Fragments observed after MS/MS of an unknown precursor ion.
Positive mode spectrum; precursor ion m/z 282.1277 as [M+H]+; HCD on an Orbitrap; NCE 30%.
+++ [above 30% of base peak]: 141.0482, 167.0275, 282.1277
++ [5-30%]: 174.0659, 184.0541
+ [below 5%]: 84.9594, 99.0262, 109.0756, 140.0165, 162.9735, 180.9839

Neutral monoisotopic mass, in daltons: 281.1198. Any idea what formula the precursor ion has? C13H20N3O2S+. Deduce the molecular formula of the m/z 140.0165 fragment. C6H6NOS+. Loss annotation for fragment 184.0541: C6H10O. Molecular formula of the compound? C13H19N3O2S. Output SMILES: CC(NC(=O)c1cnc(NC2CC2)s1)C1CCOC1.
